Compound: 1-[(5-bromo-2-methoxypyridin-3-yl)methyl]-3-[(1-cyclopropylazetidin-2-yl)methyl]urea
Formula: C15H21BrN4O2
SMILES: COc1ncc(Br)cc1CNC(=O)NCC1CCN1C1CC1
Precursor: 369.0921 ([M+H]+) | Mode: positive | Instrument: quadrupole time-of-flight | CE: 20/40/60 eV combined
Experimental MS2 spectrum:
70.066/8
91.043/6
110.097/11
127.124/5
153.103/7
169.961/51
171.977/9
187.971/7
199.971/87
216.998/14
300.035/100
369.093/56
CCS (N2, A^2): 177.4
